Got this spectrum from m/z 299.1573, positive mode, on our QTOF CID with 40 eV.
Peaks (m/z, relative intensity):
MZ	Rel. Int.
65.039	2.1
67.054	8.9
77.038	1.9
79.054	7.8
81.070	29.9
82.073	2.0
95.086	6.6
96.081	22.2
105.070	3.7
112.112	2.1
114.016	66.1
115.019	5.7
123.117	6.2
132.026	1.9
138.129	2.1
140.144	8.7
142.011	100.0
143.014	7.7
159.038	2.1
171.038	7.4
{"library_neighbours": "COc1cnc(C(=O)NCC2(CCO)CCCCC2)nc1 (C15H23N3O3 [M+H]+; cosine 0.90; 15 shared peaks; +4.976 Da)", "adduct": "[M+H]+", "formula": "C15H20F2N2O2", "smiles": "C1(CO)(CC(C)C)CCCN1C(=O)c1ncc(F)cc1F"}
